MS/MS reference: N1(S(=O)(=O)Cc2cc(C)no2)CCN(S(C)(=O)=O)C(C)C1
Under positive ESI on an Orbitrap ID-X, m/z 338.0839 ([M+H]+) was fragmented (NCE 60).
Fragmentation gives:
96.0441 100.0 <C5H6NO+>, 120.0441 58.7
145.0758 35.7, 135.0802 34.8
68.0492 28.5 <C4H6N+>, 97.0757 26.4 <C5H9N2+>
81.0696 17.6, 95.0601 17.4 <C5H7N2+>
70.0649 14.6 <C4H8N+>, 115.0539 13.1
42.0337 11.1 <C2H4N+>, 56.0492 10.7 <C3H6N+>
